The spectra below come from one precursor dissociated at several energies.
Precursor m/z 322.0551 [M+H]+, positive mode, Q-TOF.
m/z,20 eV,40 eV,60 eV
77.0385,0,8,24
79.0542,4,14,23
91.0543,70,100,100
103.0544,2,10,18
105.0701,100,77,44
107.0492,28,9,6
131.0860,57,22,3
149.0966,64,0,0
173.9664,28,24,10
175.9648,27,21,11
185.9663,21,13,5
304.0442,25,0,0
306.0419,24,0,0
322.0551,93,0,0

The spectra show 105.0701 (C8H9+) as the strongest signal at low energy, with 91.0543 (C7H7+) taking its place at high energy.
Assign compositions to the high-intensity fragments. 304.0442 C14H15BrN3+, 185.9663 C5H5BrN3+, 173.9664 C4H5BrN3+, 149.0966 C10H13O+, 131.0860 C10H11+, 105.0701 C8H9+, 103.0544 C8H7+, 91.0543 C7H7+
Write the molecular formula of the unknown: C14H16BrN3O
Resolved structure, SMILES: Brc1cnc(NC(CO)C(C)c2ccccc2)nc1
